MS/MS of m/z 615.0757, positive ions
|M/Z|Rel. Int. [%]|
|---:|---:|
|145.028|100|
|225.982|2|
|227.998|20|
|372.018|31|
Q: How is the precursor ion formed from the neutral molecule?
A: [M+H]+
Q: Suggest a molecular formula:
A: C29H24Cl2N2O7S
Q: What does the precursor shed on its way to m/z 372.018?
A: C10H13NO4S
Q: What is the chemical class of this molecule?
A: Carboxylic acids and derivatives / Amino acids, peptides, and analogues
Q: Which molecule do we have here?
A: Lifitegrast
Q: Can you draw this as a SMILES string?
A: CS(=O)(=O)c1cccc(CC(NC(=O)c2c(Cl)cc3c(c2Cl)CCN(C(=O)c2ccc4ccoc4c2)C3)C(=O)O)c1
Q: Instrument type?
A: Orbitrap ID-X
Q: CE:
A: NCE 30
